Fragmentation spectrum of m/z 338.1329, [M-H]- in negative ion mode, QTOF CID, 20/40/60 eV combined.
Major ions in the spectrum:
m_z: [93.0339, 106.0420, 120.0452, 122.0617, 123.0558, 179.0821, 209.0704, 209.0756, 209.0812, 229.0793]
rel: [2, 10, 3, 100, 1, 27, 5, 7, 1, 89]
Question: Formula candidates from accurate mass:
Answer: C11H25N5O3S2 (+0.9 ppm), C16H19F2N3O3 (+2.1 ppm), C14H19ClFN7 (+8.0 ppm); 49 CHNOPSFCl formulas within 10 ppm
Question: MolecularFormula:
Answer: C16H19F2N3O3
Question: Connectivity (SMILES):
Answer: Cc1noc(C)c1CN(C)C(=O)NCc1cccc(OC(F)F)c1
